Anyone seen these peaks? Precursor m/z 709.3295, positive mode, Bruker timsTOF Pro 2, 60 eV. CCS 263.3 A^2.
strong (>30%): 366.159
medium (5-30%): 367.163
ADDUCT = [2M+Na]+
NEUTRAL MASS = 343.1696
FORMULA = C19H22FN3O2
